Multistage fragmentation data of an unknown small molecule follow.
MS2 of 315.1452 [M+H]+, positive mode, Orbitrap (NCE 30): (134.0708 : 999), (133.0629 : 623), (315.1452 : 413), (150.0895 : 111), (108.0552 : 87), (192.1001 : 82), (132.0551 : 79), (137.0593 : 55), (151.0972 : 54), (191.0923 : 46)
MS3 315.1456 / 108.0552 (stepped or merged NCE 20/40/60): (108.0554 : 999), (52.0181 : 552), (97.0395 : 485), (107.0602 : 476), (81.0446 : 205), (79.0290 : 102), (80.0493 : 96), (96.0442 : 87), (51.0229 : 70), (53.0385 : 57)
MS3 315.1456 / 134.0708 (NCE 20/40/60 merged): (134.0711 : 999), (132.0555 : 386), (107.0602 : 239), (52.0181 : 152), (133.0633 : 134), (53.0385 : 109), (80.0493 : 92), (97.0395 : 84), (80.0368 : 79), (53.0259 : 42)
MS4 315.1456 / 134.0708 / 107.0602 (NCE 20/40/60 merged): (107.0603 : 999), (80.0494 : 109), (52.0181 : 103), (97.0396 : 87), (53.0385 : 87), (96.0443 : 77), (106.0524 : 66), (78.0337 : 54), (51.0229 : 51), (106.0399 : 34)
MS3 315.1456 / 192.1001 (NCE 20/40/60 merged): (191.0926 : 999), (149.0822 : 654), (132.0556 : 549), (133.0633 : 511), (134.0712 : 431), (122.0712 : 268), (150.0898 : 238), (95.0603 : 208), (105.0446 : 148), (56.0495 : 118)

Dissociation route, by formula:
C16H19N4O3+, minus C11H13NO3 gives C5H6N3+
C16H19N4O3+, minus C9H11NO3 gives C7H8N3+, minus CHN gives C6H7N2+
C16H19N4O3+, minus C7H7O2 gives C9H12N4O+
1. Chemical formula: C16H18N4O3
2. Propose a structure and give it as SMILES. COc1ccccc1OCC(=O)NC1CN(c2cnccn2)C1
